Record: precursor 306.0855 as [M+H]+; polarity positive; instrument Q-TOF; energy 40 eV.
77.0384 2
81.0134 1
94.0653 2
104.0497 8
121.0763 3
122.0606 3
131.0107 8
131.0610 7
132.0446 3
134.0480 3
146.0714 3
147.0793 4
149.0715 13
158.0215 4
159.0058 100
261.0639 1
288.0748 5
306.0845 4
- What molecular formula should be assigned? C15H10F3N3O
- What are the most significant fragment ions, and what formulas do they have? 288.0748 C15H9F3N3+, 159.0058 C7H2F3O+, 158.0215 C7H3F3N+, 131.0107 C6H2F3+
- Annotated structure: Cc1cc(NC(=O)c2c(F)ccc(F)c2F)cc2[nH]ncc12
